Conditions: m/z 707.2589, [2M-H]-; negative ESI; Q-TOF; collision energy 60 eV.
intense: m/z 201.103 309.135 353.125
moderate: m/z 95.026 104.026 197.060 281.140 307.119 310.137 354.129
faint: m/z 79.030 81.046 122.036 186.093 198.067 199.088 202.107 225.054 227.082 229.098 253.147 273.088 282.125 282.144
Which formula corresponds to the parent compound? C18H18N4O4
PRECURSOR_FORMULA: C36H35N8O8-
Putative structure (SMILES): c1(C(=O)N2CCCCC2C(=O)O)cccc(NC(=O)c2cnccn2)c1
